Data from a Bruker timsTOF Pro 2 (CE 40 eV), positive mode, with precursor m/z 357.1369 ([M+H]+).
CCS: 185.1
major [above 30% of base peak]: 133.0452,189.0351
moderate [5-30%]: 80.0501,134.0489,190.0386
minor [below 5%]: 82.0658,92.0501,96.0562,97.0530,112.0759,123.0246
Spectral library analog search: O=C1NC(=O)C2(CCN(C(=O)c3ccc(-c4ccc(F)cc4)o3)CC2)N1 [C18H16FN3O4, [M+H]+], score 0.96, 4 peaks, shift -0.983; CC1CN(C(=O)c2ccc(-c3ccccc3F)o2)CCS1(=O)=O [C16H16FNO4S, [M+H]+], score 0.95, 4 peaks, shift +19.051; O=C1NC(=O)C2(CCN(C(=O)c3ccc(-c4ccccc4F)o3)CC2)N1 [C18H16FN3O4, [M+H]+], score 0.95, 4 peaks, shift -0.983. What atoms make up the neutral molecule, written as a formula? C18H17FN4O3. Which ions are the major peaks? 189.0351 C11H6FO2+; 133.0452 C9H6F+. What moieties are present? amide; methoxy; benzene ring; pyrrolidine; furan; aryl fluoride. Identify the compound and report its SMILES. COC1CN(C(=O)c2ccc(-c3ccccc3F)o2)CC1c1c[nH]nn1.
